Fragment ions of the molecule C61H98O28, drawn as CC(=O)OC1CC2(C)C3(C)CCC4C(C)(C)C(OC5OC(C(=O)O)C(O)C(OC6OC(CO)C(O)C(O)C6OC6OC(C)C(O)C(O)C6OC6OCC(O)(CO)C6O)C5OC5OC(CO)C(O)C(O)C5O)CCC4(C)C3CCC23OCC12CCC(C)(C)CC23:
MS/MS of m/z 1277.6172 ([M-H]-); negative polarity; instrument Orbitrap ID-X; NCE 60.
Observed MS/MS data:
115.040:100 87.008:100 73.029:88 71.013:87 99.008:86 131.035:63 95.013:55 85.029:52 87.045:48 143.035:47 113.024:47
